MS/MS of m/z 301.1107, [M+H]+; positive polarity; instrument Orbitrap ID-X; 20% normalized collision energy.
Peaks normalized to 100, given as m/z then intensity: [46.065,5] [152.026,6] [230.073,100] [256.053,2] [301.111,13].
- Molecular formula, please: C17H17ClN2O
- Precursor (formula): C17H18ClN2O+
- Assign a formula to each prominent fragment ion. 230.073 C14H13ClN+; 152.026 C8H7ClN+; 46.065 C2H8N+
- Best-matching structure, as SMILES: CCN=C1Nc2ccc(Cl)cc2C(C)(c2ccccc2)O1
- Exam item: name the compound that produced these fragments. 6-chloro-N-ethyl-4-methyl-4-phenyl-3,1-benzoxazin-2-amine
